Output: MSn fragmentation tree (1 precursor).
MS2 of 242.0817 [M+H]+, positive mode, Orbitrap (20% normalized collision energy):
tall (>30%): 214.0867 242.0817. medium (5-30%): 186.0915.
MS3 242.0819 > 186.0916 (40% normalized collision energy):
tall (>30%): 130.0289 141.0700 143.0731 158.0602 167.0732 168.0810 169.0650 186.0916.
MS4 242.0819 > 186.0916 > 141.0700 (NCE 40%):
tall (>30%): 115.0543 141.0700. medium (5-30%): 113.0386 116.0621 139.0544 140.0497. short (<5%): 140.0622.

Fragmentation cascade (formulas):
C14H12NO3+ -(C2O2)-> C12H12NO+ -(CH3NO)-> C11H9+
formula	C14H11NO3
smiles	CC1(C)C(=O)NC2=C1C(=O)C(=O)c1ccccc12
